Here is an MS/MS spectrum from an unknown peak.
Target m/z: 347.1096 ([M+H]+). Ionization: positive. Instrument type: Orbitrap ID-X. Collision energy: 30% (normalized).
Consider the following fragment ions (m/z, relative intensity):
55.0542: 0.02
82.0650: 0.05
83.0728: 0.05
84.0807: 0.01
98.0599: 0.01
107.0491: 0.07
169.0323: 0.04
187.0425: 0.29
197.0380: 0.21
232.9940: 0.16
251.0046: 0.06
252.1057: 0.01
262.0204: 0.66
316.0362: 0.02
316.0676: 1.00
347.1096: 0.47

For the [M+H]+ case the neutral comes to 347.1096 - 1.0073 = 346.1023 Da.
The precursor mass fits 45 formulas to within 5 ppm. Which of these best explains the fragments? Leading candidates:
C12H16F2N6O2S -0.1 ppm, 97%
C14H22N2O4S2 +0.6 ppm, 97%
C15H15FN6OS +3.2 ppm, 90%
Parsimony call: C14H22N2O4S2 (+0.6 ppm, RDBE 5) beats C12H16F2N6O2S, which covers the fragments equally but needs more heteroatom kinds.
Main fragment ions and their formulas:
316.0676 C13H18NO4S2+, loss of methylamine (CH5N)
262.0204 C9H12NO4S2+, loss of C5H11N
232.9940 C8H9O4S2+, loss of C6H14N2
169.0323 C8H9O2S+, loss of C6H14N2O2S
83.0728 C5H9N+, loss of C9H14NO4S2
82.0650 C5H8N+, loss of C9H15NO4S2
Which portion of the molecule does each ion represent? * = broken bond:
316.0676 *C1CCN(S(=O)(=O)c2cc(S(C)(=O)=O)ccc2C)CC1
232.9940 *S(=O)(=O)c1cc(S(C)(=O)=O)ccc1C
169.0323 *c1cc(S(C)(=O)=O)ccc1C
83.0728 *C1CCN(*)CC1
The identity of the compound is CNC1CCN(S(=O)(=O)c2cc(S(C)(=O)=O)ccc2C)CC1, formula C14H22N2O4S2.
